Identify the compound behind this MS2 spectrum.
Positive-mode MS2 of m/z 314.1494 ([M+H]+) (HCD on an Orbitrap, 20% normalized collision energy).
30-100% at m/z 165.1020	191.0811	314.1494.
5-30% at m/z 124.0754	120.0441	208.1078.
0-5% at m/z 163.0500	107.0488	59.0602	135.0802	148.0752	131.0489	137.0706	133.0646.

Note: [M+H]+ assumed; M = 314.1494 - 1.0073 = 313.1421 Da.
Neutral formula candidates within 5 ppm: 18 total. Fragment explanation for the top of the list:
C11H20N7O2P +1.6 ppm, 100%
C17H19N3O3 -1.7 ppm, 100%
C8H21FN7O3P -2.0 ppm, 94%
C10H16FN9O2 +3.3 ppm, 100%
Tied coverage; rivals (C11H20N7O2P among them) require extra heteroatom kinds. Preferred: C17H19N3O3, -1.7 ppm, RDBE 10.
My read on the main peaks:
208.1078 C10H14N3O2+, loss of C7H6O
191.0811 C10H11N2O2+, loss of C7H9NO
165.1020 C9H13N2O+, loss of C8H7NO2
163.0500 C8H7N2O2+, loss of C9H13NO
124.0754 C7H10NO+, loss of C10H10N2O2
120.0441 C7H6NO+, loss of C10H14N2O2
The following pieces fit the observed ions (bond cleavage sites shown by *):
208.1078 *NC(=O)NN=Cc1ccccc1OCC
191.0811 *C(=O)NN=Cc1ccccc1OCC
165.1020 *NN=Cc1ccccc1OCC
163.0500 *NC(=O)Nc1ccc(OC)cc1
We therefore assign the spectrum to c1(OC)ccc(NC(=O)NN=Cc2ccccc2OCC)cc1, a compound of formula C17H19N3O3.
